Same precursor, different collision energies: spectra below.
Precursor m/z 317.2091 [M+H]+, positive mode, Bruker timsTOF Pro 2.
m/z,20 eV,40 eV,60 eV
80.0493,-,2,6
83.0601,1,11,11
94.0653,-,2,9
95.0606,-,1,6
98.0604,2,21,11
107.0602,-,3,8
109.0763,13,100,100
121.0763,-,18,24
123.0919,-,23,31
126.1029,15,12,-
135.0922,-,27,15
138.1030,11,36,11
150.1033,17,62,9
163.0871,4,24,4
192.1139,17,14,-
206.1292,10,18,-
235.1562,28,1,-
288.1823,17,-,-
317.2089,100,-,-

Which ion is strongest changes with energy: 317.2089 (C16H25N6O+) at the low end, 109.0763 (C6H9N2+) at the high end.
1. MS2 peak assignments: 288.1823 C15H22N5O+, 235.1562 C12H19N4O+, 206.1292 C11H16N3O+, 192.1139 C10H14N3O+, 163.0871 C9H11N2O+, 150.1033 C8H12N3+, 138.1030 C7H12N3+, 135.0922 C8H11N2+
2. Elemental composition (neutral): C16H24N6O
3. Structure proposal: Cc1cnn(CCNC(=O)C2CNCC2c2cnn(C)c2C)c1
